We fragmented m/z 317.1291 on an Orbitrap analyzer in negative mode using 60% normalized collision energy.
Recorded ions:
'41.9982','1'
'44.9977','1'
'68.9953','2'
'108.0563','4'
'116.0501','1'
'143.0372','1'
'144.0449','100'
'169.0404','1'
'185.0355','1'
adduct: [M-H]-
candidate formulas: C17H22ClF3 (+0.5 ppm), C20H18N2O2 (-1.4 ppm), C11H24ClFN2O5 (+1.9 ppm), C13H23F4O2P (-2.5 ppm), C13H15FN8O (+3.4 ppm); 21 CHNOPSFCl formulas within 5 ppm
formula: C20H18N2O2
fragments: 144.0449 C9H6NO-
smiles: c1ccc2c(c1)CC(C)C2NC(=O)c1c[nH]c(=O)c2ccccc12
